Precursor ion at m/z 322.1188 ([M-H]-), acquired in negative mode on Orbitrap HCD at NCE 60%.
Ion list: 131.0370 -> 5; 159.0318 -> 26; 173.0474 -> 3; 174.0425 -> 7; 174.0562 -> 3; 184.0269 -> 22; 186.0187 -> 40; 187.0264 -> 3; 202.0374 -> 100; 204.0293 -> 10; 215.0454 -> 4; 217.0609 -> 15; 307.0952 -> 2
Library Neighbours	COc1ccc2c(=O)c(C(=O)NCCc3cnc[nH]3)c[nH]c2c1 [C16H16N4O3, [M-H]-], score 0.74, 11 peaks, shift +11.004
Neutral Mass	323.1270
Formula	C18H17N3O3
Precursor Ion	C18H16N3O3-
Rdbe	12
Smiles	COc1ccc2c(=O)c(C(=O)NCCc3ccccn3)c[nH]c2c1
